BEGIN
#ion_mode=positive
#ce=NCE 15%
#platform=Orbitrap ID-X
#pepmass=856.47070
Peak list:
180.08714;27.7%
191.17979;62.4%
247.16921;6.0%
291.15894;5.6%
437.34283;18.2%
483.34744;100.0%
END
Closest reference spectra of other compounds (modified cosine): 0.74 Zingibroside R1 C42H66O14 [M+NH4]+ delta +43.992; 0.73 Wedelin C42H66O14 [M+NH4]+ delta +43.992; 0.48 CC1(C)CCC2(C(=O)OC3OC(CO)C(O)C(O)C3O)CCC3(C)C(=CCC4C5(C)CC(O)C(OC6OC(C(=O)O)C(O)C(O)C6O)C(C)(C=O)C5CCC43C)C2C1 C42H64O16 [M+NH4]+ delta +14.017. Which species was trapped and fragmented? [M+NH4]+. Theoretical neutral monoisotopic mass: 838.4351. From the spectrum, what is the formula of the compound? C43H66O16. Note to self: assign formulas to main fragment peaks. 483.34744 C31H47O4+; 437.34283 C30H45O2+; 291.15894 C17H23O4+; 247.16921 C16H23O2+; 191.17979 C14H23+. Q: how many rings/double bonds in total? 11. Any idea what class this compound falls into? Lipids and lipid-like molecules > Prenol lipids > Terpene glycosides. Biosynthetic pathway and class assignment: Terpenoids; Triterpenoids. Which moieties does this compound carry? carboxylic acid, ester, alcohol, methoxy, glycoside. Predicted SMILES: COC(=O)C1(C)CCC2(C(=O)OC3OC(CO)C(O)C(O)C3O)CCC3(C)C(=CCC4C5(C)CCC(OC6OC(C(=O)O)C(O)C(O)C6O)C(C)(C)C5CCC43C)C2C1. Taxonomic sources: Talinum fruticosum, Chenopodium quinoa.
